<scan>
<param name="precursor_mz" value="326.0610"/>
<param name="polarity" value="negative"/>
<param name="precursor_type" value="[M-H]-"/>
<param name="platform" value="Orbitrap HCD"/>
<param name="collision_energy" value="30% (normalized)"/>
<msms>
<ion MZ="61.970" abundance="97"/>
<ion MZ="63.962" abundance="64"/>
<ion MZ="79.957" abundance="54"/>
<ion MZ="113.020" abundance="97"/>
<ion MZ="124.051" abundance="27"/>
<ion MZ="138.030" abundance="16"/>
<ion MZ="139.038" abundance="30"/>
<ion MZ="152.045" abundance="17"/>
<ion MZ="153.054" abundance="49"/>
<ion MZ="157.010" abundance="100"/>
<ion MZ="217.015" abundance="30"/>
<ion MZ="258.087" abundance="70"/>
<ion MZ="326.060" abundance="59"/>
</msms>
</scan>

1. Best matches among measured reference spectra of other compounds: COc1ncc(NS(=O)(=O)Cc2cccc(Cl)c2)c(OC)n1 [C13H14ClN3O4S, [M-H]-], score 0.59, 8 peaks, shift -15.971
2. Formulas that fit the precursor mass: C13H14FN3O4S (-1.9 ppm), C14H18NO4PS (-3.5 ppm), C19H9F4N (+3.6 ppm), C8H17F3NO7P (-3.7 ppm), C13H11F2N3O5 (+4.9 ppm); 42 CHNOPSFCl formulas within 5 ppm
3. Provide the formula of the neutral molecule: C13H14FN3O4S
4. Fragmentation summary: 79.957 O3S-; 63.962 O2S-; 61.970 NOS-
5. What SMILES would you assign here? COc1ncc(NS(=O)(=O)Cc2ccccc2F)c(OC)n1
6. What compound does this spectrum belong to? N-(2,4-dimethoxypyrimidin-5-yl)-1-(2-fluorophenyl)methanesulfonamide
